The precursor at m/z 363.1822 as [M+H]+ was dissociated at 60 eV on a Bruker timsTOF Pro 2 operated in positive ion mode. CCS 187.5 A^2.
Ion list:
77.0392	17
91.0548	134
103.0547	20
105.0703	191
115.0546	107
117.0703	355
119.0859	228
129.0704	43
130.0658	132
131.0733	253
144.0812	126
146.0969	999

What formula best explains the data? C21H22N4O2. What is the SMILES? O=C(Cc1noc(CN2CCc3ccccc3C2)n1)NCc1ccccc1.
